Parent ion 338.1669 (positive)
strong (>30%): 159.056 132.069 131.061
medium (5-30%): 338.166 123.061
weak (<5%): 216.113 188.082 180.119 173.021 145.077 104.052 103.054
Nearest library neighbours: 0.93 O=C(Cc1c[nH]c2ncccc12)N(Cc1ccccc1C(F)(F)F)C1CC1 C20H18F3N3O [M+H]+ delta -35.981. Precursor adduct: [M+H]+. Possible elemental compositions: C14H25ClF5N (+0.2 ppm), C20H20FN3O (+1.7 ppm), C12H27N5O2S2 (-2.9 ppm), C13H17F2N9 (+6.3 ppm); 37 CHNOPSFCl formulas within 10 ppm. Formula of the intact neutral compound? C20H20FN3O. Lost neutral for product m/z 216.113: C8H7F. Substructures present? amide, benzene ring, pyridine, aryl fluoride. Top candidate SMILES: O=C(Cc1c[nH]c2ncccc12)N(CCc1cccc(F)c1)C1CC1. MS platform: Bruker timsTOF Pro 2. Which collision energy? 40 eV. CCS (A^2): 174.0.
